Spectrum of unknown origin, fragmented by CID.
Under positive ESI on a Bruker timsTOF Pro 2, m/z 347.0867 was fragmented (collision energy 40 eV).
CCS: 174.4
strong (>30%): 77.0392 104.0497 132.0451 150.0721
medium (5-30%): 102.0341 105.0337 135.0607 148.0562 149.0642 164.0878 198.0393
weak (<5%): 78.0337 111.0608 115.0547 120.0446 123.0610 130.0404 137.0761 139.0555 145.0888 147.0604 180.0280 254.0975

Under [M+H]+, neutral M equals 347.0867 - 1.0073 = 346.0794 Da.
Formula: C17H15FN2O3S, +2.0 ppm, RDBE 11 (one of 112 candidates at 10 ppm).
Top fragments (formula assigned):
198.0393 C9H9FNOS+, loss of C8H7NO2
150.0721 C9H9FN+, loss of C8H7NO3S
148.0562 C9H7FN+, loss of C8H9NO3S
137.0761 C9H10F+, loss of C8H6N2O3S
135.0607 C9H8F+, loss of C8H8N2O3S
104.0497 C7H6N+, loss of C10H10FNO3S
102.0341 C7H4N+, loss of C10H12FNO3S
Confirmed: O=S(=O)(Cc1noc2ccccc12)N1CCc2cc(F)ccc2C1 (C17H15FN2O3S).
